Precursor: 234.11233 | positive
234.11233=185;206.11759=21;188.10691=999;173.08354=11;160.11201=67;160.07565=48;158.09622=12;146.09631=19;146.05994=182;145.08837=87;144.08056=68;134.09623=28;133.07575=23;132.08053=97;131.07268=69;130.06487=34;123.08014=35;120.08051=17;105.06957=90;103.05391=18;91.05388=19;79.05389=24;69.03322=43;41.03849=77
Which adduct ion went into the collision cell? [M+H]+. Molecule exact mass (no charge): 233.1052. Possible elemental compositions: C11H17F2NS (+0.3 ppm), C13H15NO3 (-0.6 ppm), C8H16ClN5O (+3.1 ppm), C6H15N7OS (-3.5 ppm), C7H16N5O2P (+3.8 ppm); 6 CHNOPSFCl formulas within 5 ppm. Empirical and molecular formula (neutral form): C13H15NO3. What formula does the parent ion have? C13H16NO3+. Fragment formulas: 188.10691 C12H14NO+, 146.05994 C9H8NO+, 132.08053 C9H10N+. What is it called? 1-(3,4-dimethylphenyl)-2-oxopyrrolidine-3-carboxylic acid. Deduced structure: Cc1ccc(N2CCC(C(=O)O)C2=O)cc1C. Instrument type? Orbitrap ID-X. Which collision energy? stepped or merged NCE 20/30/60.
